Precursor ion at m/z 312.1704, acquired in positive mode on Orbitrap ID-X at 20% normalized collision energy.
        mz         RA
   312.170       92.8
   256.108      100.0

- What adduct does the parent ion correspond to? [M+H]+
- Losses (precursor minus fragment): C4H8 (butene) to 256.108
- Composition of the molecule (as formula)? C18H21N3O2
- Report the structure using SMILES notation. Cn1c(=O)c2c(-c3ccccc3)n(C(C)(C)C)cc2n(C)c1=O
- Can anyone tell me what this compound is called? 6-tert-butyl-1,3-dimethyl-5-phenyl-1H-pyrrolo[3,4-d]pyrimidine-2,4(3H,6H)-dione
